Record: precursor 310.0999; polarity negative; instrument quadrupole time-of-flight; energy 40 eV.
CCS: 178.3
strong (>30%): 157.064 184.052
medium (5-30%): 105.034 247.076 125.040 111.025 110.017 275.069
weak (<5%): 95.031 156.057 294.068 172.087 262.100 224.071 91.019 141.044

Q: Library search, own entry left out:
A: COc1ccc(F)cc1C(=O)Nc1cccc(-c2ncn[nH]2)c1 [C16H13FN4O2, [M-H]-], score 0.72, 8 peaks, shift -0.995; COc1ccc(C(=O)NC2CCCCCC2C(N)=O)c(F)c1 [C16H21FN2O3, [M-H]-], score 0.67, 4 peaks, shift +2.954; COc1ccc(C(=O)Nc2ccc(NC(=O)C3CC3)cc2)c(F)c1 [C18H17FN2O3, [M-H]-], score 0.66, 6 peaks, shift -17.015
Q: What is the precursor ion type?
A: [M-H]-
Q: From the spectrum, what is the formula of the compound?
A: C17H14FN3O2
Q: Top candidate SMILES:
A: COc1ccc(C(=O)Nc2ccc(-c3ncc[nH]3)cc2)c(F)c1
Q: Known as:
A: 2-fluoro-N-[4-(1H-imidazol-2-yl)phenyl]-4-methoxybenzamide
